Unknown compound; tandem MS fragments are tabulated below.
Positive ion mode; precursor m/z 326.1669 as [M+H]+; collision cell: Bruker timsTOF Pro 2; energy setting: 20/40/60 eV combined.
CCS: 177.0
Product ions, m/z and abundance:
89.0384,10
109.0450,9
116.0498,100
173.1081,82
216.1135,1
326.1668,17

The [M+H]+ assignment implies a neutral mass of 326.1669 - 1.0073 = 325.1596 Da.
30 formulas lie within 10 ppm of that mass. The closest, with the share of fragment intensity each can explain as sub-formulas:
C16H21F2N3O2 -1.7 ppm, 100%
C19H20FN3O +1.8 ppm, 100%
C17H25FNO2P -3.3 ppm, 100%
C12H17F2N9 +6.5 ppm, 100%
Fragments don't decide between C19H20FN3O and C12H17F2N9 here. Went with C19H20FN3O (+1.8 ppm, RDBE 11).
Can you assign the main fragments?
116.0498 C8H6N+, loss of C11H15FN2O
109.0450 C7H6F+, loss of C12H15N3O; fluorobenzyl
89.0384 C7H5+, loss of C12H16FN3O
Annotated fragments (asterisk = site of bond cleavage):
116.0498 *Cc1ccccc1C#N
109.0450 *Cc1ccc(F)cc1
Taken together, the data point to 2-{[(2-cyanophenyl)methyl](ethyl)amino}-N-[(4-fluorophenyl)methyl]acetamide (C19H20FN3O; CCN(CC(=O)NCc1ccc(F)cc1)Cc1ccccc1C#N).
